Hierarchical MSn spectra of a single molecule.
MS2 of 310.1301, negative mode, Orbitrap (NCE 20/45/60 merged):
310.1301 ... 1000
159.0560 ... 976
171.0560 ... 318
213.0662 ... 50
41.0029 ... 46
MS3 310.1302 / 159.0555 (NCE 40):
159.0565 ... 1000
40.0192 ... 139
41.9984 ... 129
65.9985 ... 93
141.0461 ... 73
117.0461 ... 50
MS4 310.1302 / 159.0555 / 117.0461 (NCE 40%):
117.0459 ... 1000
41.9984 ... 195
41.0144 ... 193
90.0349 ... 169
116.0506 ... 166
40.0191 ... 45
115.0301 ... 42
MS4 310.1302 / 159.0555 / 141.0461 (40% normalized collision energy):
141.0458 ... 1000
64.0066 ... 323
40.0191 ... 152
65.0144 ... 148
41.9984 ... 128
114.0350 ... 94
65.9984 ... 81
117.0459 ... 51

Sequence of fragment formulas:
C16H16N5O2-, minus C7H9N3O gives C9H7N2O-, minus C2H2O gives C7H5N2-
C16H16N5O2-, minus C7H9N3O gives C9H7N2O-, minus H2O gives C9H5N2-
{"adduct": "[M-H]-", "formula": "C16H17N5O2", "smiles": "Cn1cc(NC(=O)CCCc2nc(=O)c3ccccc3[nH]2)cn1"}
